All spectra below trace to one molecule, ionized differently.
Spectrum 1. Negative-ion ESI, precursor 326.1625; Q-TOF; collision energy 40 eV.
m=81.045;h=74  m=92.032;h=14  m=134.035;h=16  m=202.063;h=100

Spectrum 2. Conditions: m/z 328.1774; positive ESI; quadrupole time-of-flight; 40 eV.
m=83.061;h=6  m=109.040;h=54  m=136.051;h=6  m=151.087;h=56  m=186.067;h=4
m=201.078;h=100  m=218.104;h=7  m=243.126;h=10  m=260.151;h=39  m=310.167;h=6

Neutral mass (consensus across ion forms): 327.1698 from 326.1625 as [M-H]-, 327.1701 from 328.1774 as [M+H]+
Determine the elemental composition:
C17H21N5O2
MS2 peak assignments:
from the [M-H]- precursor, 202.063 C10H8N3O2-, 134.035 C6H4N3O-, 81.045 C4H5N2-
Best-matching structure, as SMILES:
c1(NC(=O)c2cc(C)n(C(C)C)n2)ccc(NC(=O)C2CC2)nc1
Which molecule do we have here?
N-(6-cyclopropaneamidopyridin-3-yl)-5-methyl-1-(propan-2-yl)-1H-pyrazole-3-carboxamide
